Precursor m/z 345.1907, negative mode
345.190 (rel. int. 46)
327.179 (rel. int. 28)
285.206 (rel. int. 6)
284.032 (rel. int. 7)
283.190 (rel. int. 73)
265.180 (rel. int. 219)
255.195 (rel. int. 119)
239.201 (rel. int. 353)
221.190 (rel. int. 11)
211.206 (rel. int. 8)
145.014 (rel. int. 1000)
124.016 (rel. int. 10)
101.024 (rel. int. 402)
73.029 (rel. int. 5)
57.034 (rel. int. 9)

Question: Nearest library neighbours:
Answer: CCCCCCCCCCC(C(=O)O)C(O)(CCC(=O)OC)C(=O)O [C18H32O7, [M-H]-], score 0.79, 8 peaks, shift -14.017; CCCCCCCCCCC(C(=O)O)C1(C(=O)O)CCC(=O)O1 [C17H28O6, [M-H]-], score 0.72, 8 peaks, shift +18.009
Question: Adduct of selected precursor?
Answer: [M-H]-
Question: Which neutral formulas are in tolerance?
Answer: C10H27FN6O6 (+1.1 ppm), C18H29ClF2N2 (-2.2 ppm), C17H30O7 (-3.4 ppm), C12H27N8O2P (-4.3 ppm), C14H30F3N2O2P (-5.0 ppm); 18 CHNOPSFCl formulas within 5 ppm
Question: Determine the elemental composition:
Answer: C17H30O7
Question: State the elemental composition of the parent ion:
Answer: C17H29O7-
Question: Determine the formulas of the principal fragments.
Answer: 283.190 C16H27O4-; 265.180 C16H25O3-; 255.195 C15H27O3-; 239.201 C15H27O2-; 145.014 C5H5O5-; 101.024 C4H5O3-
Question: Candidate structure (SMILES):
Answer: CCCCCCCCCCC(C(=O)O)C(O)(CCC(=O)O)C(=O)O
Question: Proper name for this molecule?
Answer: (3S,4S)-3-hydroxytetradecane-1,3,4-tricarboxylic acid
Question: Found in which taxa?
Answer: Artemisia granatensis
Question: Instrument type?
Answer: Orbitrap ID-X
Question: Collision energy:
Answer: NCE 30%
